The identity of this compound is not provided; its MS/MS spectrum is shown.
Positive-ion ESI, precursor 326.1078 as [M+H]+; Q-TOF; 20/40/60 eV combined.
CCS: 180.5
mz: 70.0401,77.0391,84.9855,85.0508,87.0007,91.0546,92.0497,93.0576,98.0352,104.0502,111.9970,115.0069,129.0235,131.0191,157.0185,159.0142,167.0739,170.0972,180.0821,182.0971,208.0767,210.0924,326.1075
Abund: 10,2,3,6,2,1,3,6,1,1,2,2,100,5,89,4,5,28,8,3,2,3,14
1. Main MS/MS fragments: 180.0821 C13H10N+; 170.0972 C12H12N+; 167.0739 C12H9N+; 157.0185 C4H5N4OS+; 129.0235 C3H5N4S+; 93.0576 C6H7N+; 85.0508 C2H5N4+; 70.0401 C2H4N3+
2. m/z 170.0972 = C12H12N+
3. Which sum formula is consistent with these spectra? C16H15N5OS
4. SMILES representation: Nc1nnc(SCC(=O)Nc2ccc(-c3ccccc3)cc2)[nH]1
